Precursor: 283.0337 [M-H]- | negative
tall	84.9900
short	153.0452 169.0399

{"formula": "C12H7F3N2O3", "smiles": "O=C(O)c1cncc(-c2ccc(OC(F)(F)F)cc2)n1", "instrument": "Orbitrap ID-X", "collision_energy": "NCE 60"}
